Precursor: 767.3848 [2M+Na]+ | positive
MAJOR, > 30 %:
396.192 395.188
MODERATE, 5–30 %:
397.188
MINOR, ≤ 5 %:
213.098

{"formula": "C20H28N4OS", "fragments": "395.188 C20H28N4NaOS+", "rdbe": "9", "instrument": "Bruker timsTOF Pro 2", "collision_energy": "stepped 20/40/60 eV", "ccs": "273.3"}
